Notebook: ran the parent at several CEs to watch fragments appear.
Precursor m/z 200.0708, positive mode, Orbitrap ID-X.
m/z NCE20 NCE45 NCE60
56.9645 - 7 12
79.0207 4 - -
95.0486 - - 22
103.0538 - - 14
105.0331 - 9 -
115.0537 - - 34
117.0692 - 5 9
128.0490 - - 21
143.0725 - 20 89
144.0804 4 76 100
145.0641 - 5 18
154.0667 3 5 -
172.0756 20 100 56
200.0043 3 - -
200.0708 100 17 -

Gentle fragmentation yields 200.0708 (C12H10NO2+) as the main ion, while stronger fragmentation makes 144.0804 (C10H10N+) the main ion.
Adduct	[M+H-2H2O]+
Fragments	172.0756 C11H10NO+; 145.0641 C10H9O+; 144.0804 C10H10N+; 143.0725 C10H9N+; 128.0490 C9H6N+; 95.0486 C6H7O+
Formula	C12H13NO4
Smiles	COc1cccc(N2CC(C(=O)O)CC2=O)c1
